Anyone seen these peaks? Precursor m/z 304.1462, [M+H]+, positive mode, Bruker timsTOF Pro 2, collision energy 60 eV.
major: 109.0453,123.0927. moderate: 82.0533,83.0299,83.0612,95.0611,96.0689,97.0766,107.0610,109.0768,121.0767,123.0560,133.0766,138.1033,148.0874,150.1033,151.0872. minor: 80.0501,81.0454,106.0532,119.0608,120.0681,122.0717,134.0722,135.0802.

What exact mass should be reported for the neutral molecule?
303.1383
Identify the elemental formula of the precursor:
C16H19FN3O2+
Interpret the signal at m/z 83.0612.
C4H7N2+
Neutral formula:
C16H18FN3O2
Double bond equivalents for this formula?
9
Which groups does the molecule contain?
amide, benzene ring, imidazole, aryl fluoride
Can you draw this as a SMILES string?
Cn1ccnc1C1OCCC1NC(=O)Cc1ccc(F)cc1
